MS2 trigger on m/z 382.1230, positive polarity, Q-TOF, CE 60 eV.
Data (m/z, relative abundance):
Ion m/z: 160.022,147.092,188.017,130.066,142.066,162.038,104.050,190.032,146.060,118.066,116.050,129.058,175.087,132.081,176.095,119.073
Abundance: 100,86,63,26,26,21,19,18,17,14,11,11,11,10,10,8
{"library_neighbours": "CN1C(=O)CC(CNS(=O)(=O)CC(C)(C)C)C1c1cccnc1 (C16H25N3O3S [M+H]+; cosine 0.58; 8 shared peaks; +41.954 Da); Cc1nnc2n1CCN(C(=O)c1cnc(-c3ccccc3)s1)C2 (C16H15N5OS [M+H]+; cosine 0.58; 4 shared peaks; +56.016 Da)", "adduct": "[M+H]+", "candidate_formulas": "C20H16F5NO (+1.4 ppm), C20H19N3O3S (+2.7 ppm), C15H20ClN7OS (+4.9 ppm), C20H22ClF2NS (+7.3 ppm), C17H21ClFN5S (-8.7 ppm); 127 CHNOPSFCl formulas within 10 ppm", "formula": "C20H19N3O3S", "smiles": "Cc1ccc2cccnc2c1S(=O)(=O)N1CCNC(=O)C1c1ccccc1"}
